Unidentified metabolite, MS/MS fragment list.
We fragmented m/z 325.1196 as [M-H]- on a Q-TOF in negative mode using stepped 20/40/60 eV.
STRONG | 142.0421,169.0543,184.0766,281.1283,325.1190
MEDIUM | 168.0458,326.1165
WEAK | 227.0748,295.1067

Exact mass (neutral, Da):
326.1267
Report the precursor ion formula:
C18H17N2O4-
Peak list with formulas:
281.1283 C17H17N2O2-; 184.0766 C12H10NO-; 169.0543 C11H7NO-
Composition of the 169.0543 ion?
C11H7NO-
What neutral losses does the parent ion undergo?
CO2 (carbon dioxide) to 281.1283
What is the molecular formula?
C18H18N2O4
What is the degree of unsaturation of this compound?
11
Functional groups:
carboxylic acid; amide; methoxy; benzene ring; pyridine; pyrrolidine
What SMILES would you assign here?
COc1ccc(-c2cncc(C(=O)N3CCC(C(=O)O)C3)c2)cc1
